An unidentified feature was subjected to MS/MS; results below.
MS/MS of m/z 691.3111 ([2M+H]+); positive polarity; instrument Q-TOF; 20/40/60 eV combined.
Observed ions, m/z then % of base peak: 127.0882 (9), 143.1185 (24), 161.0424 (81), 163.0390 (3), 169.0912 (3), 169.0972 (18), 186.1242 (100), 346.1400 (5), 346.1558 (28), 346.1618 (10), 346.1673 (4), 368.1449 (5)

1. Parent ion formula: C36H47N6O4S2+
2. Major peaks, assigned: 186.1242 C8H16N3O2+, 169.0972 C8H13N2O2+, 161.0424 C10H9S+, 143.1185 C7H15N2O+, 127.0882 C6H11N2O+
3. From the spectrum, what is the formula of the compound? C18H23N3O2S
4. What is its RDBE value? 9
5. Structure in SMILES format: c1cccc2scc(C(C)NC(=O)N3CCCN(C(C)=O)CC3)c12
